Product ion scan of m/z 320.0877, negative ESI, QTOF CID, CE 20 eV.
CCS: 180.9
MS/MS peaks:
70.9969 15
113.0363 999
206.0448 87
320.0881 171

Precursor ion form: [M-H]-. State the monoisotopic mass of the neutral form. 321.0947. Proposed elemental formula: C15H16FN3O2S. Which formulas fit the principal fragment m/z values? 206.0448 C11H9FNS-; 113.0363 C4H5N2O2-. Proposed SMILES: c1(C(=O)NC(C)C(N)=O)sc(Cc2ccc(F)cc2)nc1C. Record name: 2-({2-[(4-fluorophenyl)methyl]-4-methyl-1,3-thiazol-5-yl}formamido)propanamide.
